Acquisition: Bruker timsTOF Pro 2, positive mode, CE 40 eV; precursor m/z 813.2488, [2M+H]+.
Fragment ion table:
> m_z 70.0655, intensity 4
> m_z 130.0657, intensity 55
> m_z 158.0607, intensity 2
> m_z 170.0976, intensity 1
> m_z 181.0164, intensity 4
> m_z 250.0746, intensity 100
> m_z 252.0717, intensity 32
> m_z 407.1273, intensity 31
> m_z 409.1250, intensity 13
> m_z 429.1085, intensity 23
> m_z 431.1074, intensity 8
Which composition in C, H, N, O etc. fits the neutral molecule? C22H19ClN4O2. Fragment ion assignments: 407.1273 C22H20ClN4O2+, 250.0746 C12H13ClN3O+, 181.0164 C8H6ClN2O+, 130.0657 C9H8N+, 70.0655 C4H8N+. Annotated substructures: amide, benzene ring, indole, aryl chloride. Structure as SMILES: O=C(Cc1c[nH]c2ccccc12)N(Cc1nnc(-c2ccccc2Cl)o1)C1CC1.
